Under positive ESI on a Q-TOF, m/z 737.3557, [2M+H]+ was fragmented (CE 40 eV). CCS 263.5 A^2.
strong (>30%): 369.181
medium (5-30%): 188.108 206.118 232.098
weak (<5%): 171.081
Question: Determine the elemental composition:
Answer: C21H24N2O4
Question: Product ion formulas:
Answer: 369.181 C21H25N2O4+; 232.098 C13H14NO3+; 206.118 C12H16NO2+; 188.108 C12H14NO+
Question: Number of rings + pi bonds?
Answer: 11
Question: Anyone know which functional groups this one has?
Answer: carboxylic acid; phenol; urea; benzene ring; piperidine
Question: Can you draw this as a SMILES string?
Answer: O=C(O)c1ccccc1C1CCN(C(=O)NCCc2cccc(O)c2)CC1
